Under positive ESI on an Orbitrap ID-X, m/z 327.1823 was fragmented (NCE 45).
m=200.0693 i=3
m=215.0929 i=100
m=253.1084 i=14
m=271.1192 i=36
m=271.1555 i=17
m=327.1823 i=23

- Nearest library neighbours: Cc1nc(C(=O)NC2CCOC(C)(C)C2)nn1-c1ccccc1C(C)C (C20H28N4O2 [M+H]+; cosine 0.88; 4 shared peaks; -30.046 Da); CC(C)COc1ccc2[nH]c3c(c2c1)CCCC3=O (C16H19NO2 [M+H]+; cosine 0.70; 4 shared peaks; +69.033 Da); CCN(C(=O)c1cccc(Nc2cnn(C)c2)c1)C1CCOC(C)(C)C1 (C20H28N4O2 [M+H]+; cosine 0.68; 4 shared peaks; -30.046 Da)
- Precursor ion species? [M+H]+
- Elemental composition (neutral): C18H22N4O2
- Index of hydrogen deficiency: 10
- What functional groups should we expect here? amide; methoxy; benzene ring; pyridine; pyrazole
- Structural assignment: CCC(=O)Nc1nn(CC(C)C)c2nc3ccc(OC)cc3cc12
